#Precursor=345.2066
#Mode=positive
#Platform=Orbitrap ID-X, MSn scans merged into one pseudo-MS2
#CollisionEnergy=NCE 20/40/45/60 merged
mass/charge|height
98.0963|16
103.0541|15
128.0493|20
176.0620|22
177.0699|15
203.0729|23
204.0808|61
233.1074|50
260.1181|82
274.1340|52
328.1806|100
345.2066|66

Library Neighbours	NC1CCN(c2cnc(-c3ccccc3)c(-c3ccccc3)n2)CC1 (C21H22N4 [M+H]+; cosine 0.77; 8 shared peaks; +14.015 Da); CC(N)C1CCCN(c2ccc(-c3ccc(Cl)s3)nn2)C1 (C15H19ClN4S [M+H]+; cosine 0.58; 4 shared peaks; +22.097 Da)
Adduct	[M+H]+
Formula	C22H24N4
Fragments	328.1806 C22H22N3+, 274.1340 C18H16N3+, 260.1181 C17H14N3+, 233.1074 C16H13N2+, 98.0963 C6H12N+
Rdbe	13
Smiles	NCC1CCN(c2cnc(-c3ccccc3)c(-c3ccccc3)n2)CC1
Name	1-(5,6-DIPHENYL-2-PYRAZINYL)-4-PIPERIDINEMETHANAMINE
